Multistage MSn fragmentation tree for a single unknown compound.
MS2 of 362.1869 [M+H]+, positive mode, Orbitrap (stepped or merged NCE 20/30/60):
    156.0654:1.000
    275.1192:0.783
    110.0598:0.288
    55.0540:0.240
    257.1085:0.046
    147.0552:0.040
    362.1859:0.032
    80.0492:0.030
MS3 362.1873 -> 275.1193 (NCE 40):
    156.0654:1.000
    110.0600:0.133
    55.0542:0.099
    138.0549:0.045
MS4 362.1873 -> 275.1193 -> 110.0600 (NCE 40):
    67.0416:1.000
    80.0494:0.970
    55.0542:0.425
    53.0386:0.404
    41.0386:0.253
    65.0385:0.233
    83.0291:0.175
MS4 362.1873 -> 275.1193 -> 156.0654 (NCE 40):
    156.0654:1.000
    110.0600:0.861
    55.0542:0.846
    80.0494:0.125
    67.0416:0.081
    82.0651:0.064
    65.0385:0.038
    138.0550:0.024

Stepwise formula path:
C19H25FN3O3+ -(C4H9NO)-> C15H16FN2O2+ -(C9H8FNO)-> C6H8NO+
{"formula": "C19H24FN3O3", "smiles": "CCCc1nc(C(=O)NCC(c2ccc(F)cc2)N2CCOCC2)co1"}
